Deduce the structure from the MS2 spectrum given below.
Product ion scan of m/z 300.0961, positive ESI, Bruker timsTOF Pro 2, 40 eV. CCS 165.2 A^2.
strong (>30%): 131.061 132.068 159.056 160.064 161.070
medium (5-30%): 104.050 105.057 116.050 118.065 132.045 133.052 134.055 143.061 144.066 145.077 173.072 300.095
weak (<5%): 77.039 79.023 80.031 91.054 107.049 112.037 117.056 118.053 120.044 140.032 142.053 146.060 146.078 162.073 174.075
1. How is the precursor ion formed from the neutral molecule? [M+H]+
2. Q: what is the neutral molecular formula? C13H12F3N3O2
3. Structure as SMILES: O=C(COc1ccc(-n2cccn2)cc1)NCC(F)(F)F
